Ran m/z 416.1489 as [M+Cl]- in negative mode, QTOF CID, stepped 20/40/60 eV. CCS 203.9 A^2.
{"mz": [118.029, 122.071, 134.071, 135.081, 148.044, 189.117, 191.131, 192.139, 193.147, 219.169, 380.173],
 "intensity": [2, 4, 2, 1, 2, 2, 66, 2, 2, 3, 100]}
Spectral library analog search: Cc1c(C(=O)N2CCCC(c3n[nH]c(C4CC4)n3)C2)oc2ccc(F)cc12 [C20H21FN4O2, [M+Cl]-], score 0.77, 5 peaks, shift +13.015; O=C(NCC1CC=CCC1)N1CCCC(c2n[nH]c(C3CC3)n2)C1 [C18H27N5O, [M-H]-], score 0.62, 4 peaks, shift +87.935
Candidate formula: C20H23N5O3
Candidate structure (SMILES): O=C(CN1C(=O)COc2ccccc21)N1CCCC(c2n[nH]c(C3CC3)n2)C1
